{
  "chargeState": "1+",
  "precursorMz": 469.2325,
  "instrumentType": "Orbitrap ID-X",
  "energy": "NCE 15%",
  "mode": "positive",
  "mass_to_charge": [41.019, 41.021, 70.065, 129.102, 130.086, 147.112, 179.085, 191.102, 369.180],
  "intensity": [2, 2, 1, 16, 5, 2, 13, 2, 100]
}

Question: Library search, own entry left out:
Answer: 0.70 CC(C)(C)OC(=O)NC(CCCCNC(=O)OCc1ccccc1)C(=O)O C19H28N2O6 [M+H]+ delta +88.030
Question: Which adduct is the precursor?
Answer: [M+H]+
Question: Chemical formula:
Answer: C26H32N2O6
Question: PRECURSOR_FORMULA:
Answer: C26H33N2O6+
Question: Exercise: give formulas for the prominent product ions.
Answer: 369.180 C21H25N2O4+; 179.085 C14H11+; 130.086 C6H12NO2+; 129.102 C6H13N2O+
Question: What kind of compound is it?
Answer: Benzenoids > Fluorenes
Question: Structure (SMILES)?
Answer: CN(C(=O)OCC1c2ccccc2-c2ccccc21)C(CCCNC(=O)OC(C)(C)C)C(=O)O
Question: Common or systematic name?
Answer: Fmoc-N-Me-Orn(Boc)-OH
